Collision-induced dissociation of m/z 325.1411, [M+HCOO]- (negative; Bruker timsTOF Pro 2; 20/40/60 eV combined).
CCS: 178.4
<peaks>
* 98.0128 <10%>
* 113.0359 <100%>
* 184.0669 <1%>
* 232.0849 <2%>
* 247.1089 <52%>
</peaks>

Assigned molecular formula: C14H20N2O4. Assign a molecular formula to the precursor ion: C15H21N2O6-. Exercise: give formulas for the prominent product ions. 247.1089 C13H15N2O3-; 113.0359 C4H5N2O2-. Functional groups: amide; alcohol; methoxy; carbamate; benzene ring. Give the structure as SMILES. COC(=O)N(C)CC(=O)NC(CO)Cc1ccccc1. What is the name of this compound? methyl N-{[(1-hydroxy-3-phenylpropan-2-yl)carbamoyl]methyl}-N-methylcarbamate.
